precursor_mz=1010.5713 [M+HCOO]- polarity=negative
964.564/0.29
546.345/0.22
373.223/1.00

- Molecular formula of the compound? C52H79N5O12
- Main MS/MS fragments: 964.564 C52H78N5O12-
- What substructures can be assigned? lactone, lactam, ketone, alcohol, methoxy, piperidine
- Candidate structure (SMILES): COC1CC2CCC(C)C(O)(O2)C(=O)C(=O)N2CCCCC2C(=O)OC(C(C)CC2CCC(n3cnnn3)C(OC)C2)CC(=O)C(C)C=C(C)C(O)C(OC)C(=O)C(C)CC(C)C=CC=CC=C1C
- Name: Zotarolimus
- MS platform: Orbitrap ID-X
- Energy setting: 15% (normalized)
